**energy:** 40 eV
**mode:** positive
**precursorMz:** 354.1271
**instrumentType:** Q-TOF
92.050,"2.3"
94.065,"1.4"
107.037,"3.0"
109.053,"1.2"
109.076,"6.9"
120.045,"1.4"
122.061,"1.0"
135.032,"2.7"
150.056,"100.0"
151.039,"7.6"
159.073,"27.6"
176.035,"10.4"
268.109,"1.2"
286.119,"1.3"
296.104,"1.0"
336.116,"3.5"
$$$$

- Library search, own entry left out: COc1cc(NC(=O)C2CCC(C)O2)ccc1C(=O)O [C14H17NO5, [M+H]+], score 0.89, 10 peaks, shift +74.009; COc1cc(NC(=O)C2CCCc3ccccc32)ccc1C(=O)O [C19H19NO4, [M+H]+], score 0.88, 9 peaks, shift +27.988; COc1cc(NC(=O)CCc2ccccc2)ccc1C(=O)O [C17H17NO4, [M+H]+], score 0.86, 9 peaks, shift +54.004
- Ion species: [M+H]+
- From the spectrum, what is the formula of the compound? C16H17F2N3O4
- Assign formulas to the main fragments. 159.073 C7H9F2N2+, 151.039 C8H7O3+, 109.076 C6H9N2+
- What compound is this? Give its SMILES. COc1cc(NC(=O)Cc2c(C)nn(C(F)F)c2C)ccc1C(=O)O
